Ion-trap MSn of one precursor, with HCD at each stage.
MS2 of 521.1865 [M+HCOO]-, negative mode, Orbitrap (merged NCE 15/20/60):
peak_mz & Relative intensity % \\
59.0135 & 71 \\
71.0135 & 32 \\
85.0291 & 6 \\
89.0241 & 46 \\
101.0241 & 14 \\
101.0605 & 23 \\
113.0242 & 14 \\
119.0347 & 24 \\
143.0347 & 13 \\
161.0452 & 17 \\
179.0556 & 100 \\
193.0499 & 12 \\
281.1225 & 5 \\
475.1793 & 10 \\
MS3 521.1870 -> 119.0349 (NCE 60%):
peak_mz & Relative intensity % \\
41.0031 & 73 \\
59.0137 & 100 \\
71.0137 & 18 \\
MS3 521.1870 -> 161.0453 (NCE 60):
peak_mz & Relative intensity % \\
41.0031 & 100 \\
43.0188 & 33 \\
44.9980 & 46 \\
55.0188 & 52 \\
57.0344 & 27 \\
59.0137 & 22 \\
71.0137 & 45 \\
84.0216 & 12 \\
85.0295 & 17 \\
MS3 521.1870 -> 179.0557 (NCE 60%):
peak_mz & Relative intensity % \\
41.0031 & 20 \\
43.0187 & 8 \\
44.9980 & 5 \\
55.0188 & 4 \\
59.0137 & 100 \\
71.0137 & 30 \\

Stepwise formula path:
C22H33O14- -(C18H26O10)-> C4H7O4-
C22H33O14- -(C16H24O9)-> C6H9O5-
C22H33O14- -(C16H22O8)-> C6H11O6-
Formula: C21H32O12
Class: Organic oxygen compounds > Organooxygen compounds > Carbohydrates and carbohydrate conjugates
Smiles: CC(C)CC(=O)OC1OC=C(COC2OC(CO)C(O)C(O)C2O)C2C3OC3C(O)(CO)C12
Name: Kanokoside A
